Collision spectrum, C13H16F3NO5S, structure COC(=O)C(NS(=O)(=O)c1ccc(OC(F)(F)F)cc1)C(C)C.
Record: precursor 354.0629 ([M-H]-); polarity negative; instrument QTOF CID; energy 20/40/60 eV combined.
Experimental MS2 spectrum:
- + up to 5%: 202.011 232.976 250.987
- ++ 5 to 30%: 278.983 322.037
- +++ over 30%: 84.991 161.022 224.984 294.043 354.063
